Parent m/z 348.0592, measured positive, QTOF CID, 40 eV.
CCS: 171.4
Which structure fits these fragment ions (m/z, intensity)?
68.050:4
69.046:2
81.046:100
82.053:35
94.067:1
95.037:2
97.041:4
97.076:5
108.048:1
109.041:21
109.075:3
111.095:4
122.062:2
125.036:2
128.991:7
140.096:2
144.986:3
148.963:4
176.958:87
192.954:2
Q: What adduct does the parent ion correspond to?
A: [M+H]+
Q: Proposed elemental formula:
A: C13H15ClFN3O3S
Q: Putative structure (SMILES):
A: CN(C)Cc1nc(CNS(=O)(=O)c2ccc(F)cc2Cl)co1
